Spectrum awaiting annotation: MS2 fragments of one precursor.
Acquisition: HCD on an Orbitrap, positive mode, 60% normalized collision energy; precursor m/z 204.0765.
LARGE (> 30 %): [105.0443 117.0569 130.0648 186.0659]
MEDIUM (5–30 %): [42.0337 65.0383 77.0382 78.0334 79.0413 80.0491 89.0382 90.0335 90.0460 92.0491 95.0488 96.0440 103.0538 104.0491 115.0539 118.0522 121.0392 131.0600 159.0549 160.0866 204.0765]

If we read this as [M+H]+, the neutral should be 204.0765 - 1.0073 = 203.0692 Da.
The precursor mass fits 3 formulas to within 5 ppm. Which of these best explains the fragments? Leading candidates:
C10H9N3O2 -1.2 ppm, 100%
C7H13ClF3N +1.8 ppm, 0%
C5H10ClN7 +3.0 ppm, 9%
Peak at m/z 186.0659: consistent with C10H8N3O+ from C10H9N3O2, impossible for C5H10ClN7.
Result: C10H9N3O2 explains the most MS/MS signal at -1.2 ppm, RDBE 8.
Going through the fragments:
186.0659 C10H8N3O+, loss of water (H2O)
160.0866 C9H10N3+, loss of carbon dioxide (CO2)
80.0491 C5H6N+, loss of C5H4N2O2
79.0413 C5H5N+, loss of C5H5N2O2
78.0334 C5H4N+, loss of C5H6N2O2
The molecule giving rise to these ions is n1cccc(-c2nn(C)cc2C(=O)O)c1 (C10H9N3O2).
